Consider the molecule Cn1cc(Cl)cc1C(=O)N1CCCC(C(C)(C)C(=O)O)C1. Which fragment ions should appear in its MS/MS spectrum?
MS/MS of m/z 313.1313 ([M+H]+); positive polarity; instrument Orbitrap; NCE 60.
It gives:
78.034 = 7 "C5H4N+"; 86.999 = 7; 96.044 = 4 "C5H6NO+"; 114.010 = 12 "C5H5ClN+"; 130.005 = 2 "C5H5ClNO+"; 142.005 = 100 "C6H5ClNO+"
